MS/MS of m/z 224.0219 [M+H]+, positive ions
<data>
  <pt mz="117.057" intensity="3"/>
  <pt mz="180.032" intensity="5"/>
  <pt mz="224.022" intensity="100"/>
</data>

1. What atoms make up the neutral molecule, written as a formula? C9H6ClN3O2
2. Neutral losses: CO2 (carbon dioxide) to 180.032
3. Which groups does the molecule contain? carboxylic acid; benzene ring; aryl chloride
4. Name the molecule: 1-(2-chlorophenyl)-1H-1,2,3-triazole-5-carboxylic acid
5. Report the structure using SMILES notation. O=C(O)c1cnnn1-c1ccccc1Cl
6. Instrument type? Orbitrap ID-X
7. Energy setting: 20% (normalized)
